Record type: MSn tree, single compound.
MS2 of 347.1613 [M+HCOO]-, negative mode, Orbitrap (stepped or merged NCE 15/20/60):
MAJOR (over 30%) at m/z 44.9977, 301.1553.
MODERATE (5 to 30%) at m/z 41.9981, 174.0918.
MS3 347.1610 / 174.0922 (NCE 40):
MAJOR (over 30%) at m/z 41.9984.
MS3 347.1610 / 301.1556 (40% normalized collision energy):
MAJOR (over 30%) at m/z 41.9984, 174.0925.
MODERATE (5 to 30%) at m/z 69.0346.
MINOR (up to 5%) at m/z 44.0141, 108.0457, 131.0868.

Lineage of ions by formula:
C18H23N2O5-, minus C7H11NO4 gives C11H12NO-
C18H23N2O5-, minus CH2O2 gives C17H21N2O3-
{"formula": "C17H22N2O3", "smiles": "NC(=O)C1(O)CCN(C(=O)C2(Cc3ccccc3)CC2)CC1"}
